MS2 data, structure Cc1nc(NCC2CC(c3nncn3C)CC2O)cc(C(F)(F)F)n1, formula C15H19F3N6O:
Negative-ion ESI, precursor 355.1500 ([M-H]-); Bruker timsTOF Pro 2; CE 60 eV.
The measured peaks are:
65.016 / 157; 68.997 / 26; 106.041 / 30; 135.018 / 112; 176.044 / 999
CCS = 177.1
